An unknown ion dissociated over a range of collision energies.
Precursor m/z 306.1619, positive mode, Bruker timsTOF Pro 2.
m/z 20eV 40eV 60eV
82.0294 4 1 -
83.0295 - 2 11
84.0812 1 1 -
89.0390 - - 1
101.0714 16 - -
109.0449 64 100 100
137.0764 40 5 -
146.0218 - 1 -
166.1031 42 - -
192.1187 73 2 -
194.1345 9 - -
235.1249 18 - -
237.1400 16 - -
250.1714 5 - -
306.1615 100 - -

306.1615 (C16H21FN3O2+) dominates at low energy and 109.0449 (C7H6F+) at high energy.
adduct	[M+H-H2O]+
fragments	109.0449 C7H6F+; 101.0714 C4H9N2O+
formula	C16H22FN3O3
smiles	C1CC(CO)N(C(=O)NCCNC(=O)c2ccc(C)c(F)c2)C1
